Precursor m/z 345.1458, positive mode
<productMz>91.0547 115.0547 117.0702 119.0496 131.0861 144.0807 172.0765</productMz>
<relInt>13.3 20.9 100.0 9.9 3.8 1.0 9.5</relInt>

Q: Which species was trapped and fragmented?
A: [M+H]+
Q: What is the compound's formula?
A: C18H20N2O5
Q: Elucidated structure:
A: Cc1ccc(-c2cnc(CCC(=O)N3CCOCC3C(=O)O)o2)cc1
Q: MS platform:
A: Bruker timsTOF Pro 2
Q: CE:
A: 60 eV
